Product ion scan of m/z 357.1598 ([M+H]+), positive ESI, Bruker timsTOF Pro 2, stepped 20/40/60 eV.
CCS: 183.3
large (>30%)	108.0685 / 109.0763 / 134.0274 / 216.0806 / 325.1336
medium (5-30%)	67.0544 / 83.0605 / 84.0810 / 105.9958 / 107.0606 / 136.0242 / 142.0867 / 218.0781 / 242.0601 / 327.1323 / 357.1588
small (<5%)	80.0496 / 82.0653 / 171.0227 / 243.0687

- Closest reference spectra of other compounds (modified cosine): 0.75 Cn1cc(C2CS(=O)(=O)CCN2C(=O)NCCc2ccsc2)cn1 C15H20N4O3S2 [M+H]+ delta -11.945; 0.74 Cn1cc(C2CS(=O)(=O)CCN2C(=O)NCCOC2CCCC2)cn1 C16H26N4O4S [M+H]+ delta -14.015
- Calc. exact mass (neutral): 356.1518
- Formula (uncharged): C15H24N4O4S
- What's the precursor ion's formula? C15H25N4O4S+
- For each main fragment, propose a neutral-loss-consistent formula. 325.1336 C14H21N4O3S+, 242.0601 C9H12N3O3S+, 216.0806 C8H14N3O2S+, 134.0274 C4H8NO2S+, 109.0763 C6H9N2+, 108.0685 C6H8N2+, 84.0810 C5H10N+, 83.0605 C4H7N2+
- In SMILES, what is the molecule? COC1(CNC(=O)N2CCS(=O)(=O)CC2c2cnn(C)c2)CCC1
